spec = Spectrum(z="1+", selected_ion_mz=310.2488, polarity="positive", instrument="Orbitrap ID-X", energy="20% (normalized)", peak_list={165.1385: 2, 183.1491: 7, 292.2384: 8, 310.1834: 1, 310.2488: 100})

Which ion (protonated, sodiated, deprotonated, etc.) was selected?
[M+H]+
Uncharged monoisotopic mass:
309.2416
Formula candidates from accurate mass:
C17H31N3O2 (-0.3 ppm), C12H32ClN7 (+2.4 ppm), C10H28FN9O (+4.7 ppm); 5 CHNOPSFCl formulas within 5 ppm
Formula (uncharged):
C17H31N3O2
Annotated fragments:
292.2384 C17H30N3O+, 183.1491 C10H19N2O+
Suggested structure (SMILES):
C1CCCN(C(=O)CN2CCN(CC(O)C3CC3)CC2)CC1
